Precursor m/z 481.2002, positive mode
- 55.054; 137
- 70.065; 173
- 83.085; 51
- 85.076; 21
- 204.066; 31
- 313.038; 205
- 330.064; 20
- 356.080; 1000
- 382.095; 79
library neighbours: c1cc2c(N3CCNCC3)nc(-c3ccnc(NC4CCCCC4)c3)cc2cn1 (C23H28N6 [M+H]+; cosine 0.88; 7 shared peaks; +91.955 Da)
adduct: [M+H]+
formula: C26H29ClN4O3
smiles: COC(=O)c1ccc2c(=O)n(-c3ccc(Cl)cc3)c(N3CCN(C4CCCCC4)CC3)nc2c1
instrument: Orbitrap ID-X
collision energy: NCE 60%
